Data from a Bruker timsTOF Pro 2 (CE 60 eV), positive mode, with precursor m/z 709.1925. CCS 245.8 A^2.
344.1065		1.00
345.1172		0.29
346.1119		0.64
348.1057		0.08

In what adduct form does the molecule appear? [2M+Na]+. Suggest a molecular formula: C16H22ClNO3S.
